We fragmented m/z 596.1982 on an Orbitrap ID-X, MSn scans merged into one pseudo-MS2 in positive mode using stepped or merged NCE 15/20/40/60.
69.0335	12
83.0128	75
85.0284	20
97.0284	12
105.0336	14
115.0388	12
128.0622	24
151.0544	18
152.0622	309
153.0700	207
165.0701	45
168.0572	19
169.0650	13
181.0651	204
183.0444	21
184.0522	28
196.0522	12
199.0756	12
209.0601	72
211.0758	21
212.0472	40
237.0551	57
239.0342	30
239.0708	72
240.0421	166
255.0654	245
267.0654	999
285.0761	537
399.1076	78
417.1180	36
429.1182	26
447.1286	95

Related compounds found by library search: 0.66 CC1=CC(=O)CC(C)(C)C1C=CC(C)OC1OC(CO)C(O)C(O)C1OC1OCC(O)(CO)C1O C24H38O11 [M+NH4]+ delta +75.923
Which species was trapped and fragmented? [M+NH4]+
Which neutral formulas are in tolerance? C27H30O14 (+1.4 ppm), C25H33Cl2F5O5 (+3.2 ppm), C19H32ClF5N2O10 (-3.8 ppm), C24H34O14S (-4.4 ppm); 404 CHNOPSFCl formulas within 5 ppm
From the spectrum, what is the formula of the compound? C27H30O14
Key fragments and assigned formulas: 447.1286 C22H23O10+, 399.1076 C21H19O8+, 285.0761 C16H13O5+, 267.0654 C16H11O4+, 255.0654 C15H11O4+, 240.0421 C14H8O4+, 239.0708 C15H11O3+, 83.0128 C4H3O2+
Structural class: Anthracenes / Anthraquinones
Which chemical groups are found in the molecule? ketone; alcohol; methoxy; glycoside; benzene ring
Proposed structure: COc1c(CO)c(OC2OC(COC3OCC(O)C(O)C3O)C(O)C(O)C2O)cc2c1C(=O)c1ccccc1C2=O
Give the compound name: damnacanthol-3-O-beta-primeveroside
